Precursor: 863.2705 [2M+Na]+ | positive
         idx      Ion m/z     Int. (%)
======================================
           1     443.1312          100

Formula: C20H19F3N4O3
Instrument: Bruker timsTOF Pro 2
Collision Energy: 40 eV
Ccs: 288.9
